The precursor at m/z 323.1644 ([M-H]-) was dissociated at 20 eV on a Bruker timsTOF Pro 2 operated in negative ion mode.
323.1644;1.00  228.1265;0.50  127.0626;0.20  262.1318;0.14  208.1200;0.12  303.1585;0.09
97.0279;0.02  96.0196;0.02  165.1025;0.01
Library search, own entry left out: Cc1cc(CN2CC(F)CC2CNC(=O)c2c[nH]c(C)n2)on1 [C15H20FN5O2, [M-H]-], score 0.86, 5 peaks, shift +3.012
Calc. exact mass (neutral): 324.1710
Formulas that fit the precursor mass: C14H21FN6O2 (+2.1 ppm), C11H25FN6O2S (-8.3 ppm), C22H22F2 (+8.4 ppm); 36 CHNOPSFCl formulas within 10 ppm
Identify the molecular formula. C14H21FN6O2
Formula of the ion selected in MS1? C14H20FN6O2-
Which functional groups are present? tertiary amine; pyrrolidine
Top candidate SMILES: Cc1cc(CN2CC(F)CC2CN(C)Cc2nc(=O)[nH][nH]2)on1
